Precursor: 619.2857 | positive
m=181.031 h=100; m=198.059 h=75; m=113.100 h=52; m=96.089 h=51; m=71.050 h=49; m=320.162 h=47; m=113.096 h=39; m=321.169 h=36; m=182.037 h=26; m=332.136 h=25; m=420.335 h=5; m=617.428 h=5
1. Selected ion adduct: [2M+H]+
2. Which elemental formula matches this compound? C16H23NO3S
3. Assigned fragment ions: 198.059 C9H12NO2S+; 181.031 C9H9O2S+; 71.050 C4H7O+
4. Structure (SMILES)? CC(NS(=O)(=O)c1ccc2c(c1)CCC2)C1CCCOC1
5. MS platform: Bruker timsTOF Pro 2
6. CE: 60 eV
7. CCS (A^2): 240.0
